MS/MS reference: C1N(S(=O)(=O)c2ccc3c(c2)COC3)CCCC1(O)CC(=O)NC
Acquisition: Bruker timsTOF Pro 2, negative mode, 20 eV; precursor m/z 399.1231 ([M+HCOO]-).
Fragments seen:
| m/z (Th) | Abundance |
| --- | --- |
| 183.012 | 826 |
| 216.103 | 343 |
| 280.065 | 393 |
| 353.117 | 1000 |
